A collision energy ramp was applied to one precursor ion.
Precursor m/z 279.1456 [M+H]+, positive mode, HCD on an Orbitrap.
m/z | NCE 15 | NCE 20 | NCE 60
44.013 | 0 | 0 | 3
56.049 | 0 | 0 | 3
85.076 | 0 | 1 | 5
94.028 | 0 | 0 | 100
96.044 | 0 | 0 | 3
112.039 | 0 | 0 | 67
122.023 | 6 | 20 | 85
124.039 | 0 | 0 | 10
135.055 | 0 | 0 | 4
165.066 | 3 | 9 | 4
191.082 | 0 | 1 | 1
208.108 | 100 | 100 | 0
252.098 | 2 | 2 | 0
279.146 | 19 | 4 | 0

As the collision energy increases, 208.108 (C10H14N3O2+) gives way to 94.028 (C5H4NO+) as the dominant ion.
{"fragments": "208.108 C10H14N3O2+; 122.023 C6H4NO2+; 94.028 C5H4NO+", "formula": "C13H18N4O3", "smiles": "CCNC(=O)N1CCN(C(=O)c2cncc(O)c2)CC1"}
